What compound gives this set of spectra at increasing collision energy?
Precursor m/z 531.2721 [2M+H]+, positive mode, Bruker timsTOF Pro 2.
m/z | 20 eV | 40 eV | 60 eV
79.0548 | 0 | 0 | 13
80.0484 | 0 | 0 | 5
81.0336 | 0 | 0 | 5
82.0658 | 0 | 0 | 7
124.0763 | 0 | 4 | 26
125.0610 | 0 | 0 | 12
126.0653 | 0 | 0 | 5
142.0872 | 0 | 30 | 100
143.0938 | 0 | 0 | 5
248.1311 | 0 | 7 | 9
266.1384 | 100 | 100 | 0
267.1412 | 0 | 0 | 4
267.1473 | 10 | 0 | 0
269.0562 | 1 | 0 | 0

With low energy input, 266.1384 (C14H20NO4+) is the prominent product ion; with high energy input, 142.0872 (C7H12NO2+) is.
Proposed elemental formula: C14H19NO4
Candidate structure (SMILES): O=C(O)C1CC2CCC1N2C(=O)C1CC2CCC1O2
